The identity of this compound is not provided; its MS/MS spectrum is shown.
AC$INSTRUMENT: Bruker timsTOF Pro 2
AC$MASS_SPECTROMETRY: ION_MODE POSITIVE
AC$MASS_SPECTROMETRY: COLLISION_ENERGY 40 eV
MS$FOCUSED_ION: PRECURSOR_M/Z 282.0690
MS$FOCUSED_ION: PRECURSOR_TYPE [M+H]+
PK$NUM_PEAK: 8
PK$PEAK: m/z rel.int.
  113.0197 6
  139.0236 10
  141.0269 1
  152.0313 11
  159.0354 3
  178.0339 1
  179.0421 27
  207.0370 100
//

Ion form [M+H]+; neutral M computed as 282.0690 - 1.0073 = 281.0617.
Mass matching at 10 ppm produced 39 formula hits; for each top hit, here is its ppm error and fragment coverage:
C7H15N5O3S2 +0.3 ppm, 100%
C12H9F2N3O3 +1.9 ppm, 100%
C12H12FN3O2S -6.1 ppm, 100%
C10H6F3N7 -7.0 ppm, 100%
Fragment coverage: C12H9F2N3O3 equals C10H6F3N7. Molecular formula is C12H9F2N3O3 (+1.9 ppm, RDBE 9).
Fragment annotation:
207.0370 C10H5F2N2O+, loss of glycine (C2H5NO2)
179.0421 C9H5F2N2+, loss of C3H5NO3
159.0354 C9H4FN2+, loss of C3H6FNO3
113.0197 C6H3F2+, loss of C6H7N3O3
Which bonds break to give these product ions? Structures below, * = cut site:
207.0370 *C(=O)c1ccn(-c2c(F)cccc2F)n1
179.0421 *c1ccn(-c2c(F)cccc2F)n1
113.0197 *c1c(F)cccc1F
Match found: C12H9F2N3O3 / O=C(O)CNC(=O)c1ccn(-c2c(F)cccc2F)n1
